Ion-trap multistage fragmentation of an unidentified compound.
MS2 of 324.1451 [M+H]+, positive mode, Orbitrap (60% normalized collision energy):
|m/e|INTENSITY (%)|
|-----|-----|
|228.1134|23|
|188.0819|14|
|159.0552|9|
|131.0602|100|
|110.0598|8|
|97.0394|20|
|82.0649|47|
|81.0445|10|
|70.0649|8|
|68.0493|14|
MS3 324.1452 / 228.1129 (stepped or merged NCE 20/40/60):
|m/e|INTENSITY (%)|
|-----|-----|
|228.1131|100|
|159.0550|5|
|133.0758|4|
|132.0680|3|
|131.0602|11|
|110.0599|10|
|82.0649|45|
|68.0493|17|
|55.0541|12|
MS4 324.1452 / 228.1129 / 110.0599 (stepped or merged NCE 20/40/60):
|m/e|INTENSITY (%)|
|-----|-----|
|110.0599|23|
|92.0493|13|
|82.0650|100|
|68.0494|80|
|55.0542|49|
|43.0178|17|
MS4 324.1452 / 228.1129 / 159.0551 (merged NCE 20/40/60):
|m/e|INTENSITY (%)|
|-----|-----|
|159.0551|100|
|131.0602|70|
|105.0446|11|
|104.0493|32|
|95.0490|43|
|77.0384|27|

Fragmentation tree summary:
C17H18N5O2+, minus C4H4N2O gives C13H14N3O+, minus C7H6N2 gives C6H8NO+
C17H18N5O2+, minus C4H4N2O gives C13H14N3O+, minus C4H7N gives C9H7N2O+
Based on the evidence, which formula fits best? C17H17N5O2
Give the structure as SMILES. O(c1cnccn1)C1CCN(C(=O)Cn2cnc3ccccc32)C1
